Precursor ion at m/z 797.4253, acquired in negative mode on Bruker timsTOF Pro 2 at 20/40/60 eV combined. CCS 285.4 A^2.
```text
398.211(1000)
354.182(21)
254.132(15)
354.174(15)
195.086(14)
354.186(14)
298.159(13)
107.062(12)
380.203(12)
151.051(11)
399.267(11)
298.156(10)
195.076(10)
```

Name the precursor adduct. [2M-H]-
Best-fit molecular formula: C22H29N3O4
SMILES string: CC1Cc2c(C(=O)N(Cc3ccccc3)CC3(O)CCOCC3)n[nH]c2C(C)O1
